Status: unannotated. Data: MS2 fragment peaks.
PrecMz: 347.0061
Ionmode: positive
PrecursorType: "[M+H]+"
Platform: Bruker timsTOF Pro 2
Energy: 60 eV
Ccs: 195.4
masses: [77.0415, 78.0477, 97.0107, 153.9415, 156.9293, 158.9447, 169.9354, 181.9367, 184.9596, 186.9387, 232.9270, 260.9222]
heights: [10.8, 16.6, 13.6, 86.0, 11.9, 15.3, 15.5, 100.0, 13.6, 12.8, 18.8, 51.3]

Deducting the [M+H]+ adduct from the precursor gives 347.0061 - 1.0073 = 345.9988 Da.
Elemental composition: C12H15BrN2O3S, +0.4 ppm, RDBE 6.
Observed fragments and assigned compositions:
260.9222 C8H6BrO3S+, loss of C4H10N2
232.9270 C7H6BrO2S+, loss of C5H10N2O
184.9596 C7H6BrO+, loss of C5H10N2O2S
181.9367 C7H3BrO+, loss of C5H13N2O2S
153.9415 C6H3Br+, loss of C6H13N2O3S
Answer: C12H15BrN2O3S, CS(=O)(=O)c1ccc(Br)c(C(=O)N2CCNCC2)c1
